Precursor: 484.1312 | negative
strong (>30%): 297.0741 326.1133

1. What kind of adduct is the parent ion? [M+Cl]-
2. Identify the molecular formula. C21H27N3O6S
3. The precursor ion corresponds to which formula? C21H27ClN3O6S-
4. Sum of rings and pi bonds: 10
5. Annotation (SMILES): CCOc1cc(C(=O)Nc2ccc3c(c2)N(C)S(=O)(=O)N3C)cc(OCC)c1OCC
6. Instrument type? Orbitrap ID-X
7. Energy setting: NCE 60%
